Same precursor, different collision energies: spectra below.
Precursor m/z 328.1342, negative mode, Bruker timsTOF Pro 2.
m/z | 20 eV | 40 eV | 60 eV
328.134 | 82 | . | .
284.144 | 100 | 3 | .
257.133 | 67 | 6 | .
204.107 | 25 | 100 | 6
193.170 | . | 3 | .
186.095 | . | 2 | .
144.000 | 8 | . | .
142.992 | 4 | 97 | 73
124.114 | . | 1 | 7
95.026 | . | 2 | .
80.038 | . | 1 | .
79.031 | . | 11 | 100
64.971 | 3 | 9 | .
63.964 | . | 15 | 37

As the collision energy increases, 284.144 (C13H22N3O2S-) gives way to 79.031 (C4H3N2-) as the dominant ion.
Q: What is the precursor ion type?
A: [M-H]-
Q: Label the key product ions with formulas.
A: 284.144 C13H22N3O2S-, 204.107 C9H18NO2S-, 142.992 C4H3N2O2S-, 79.031 C4H3N2-, 63.964 O2S-
Q: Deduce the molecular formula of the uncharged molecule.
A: C14H23N3O4S
Q: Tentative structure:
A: C1N(S(=O)(=O)c2cnn(CC(=O)O)c2)C(C)(C)CCC1(C)C
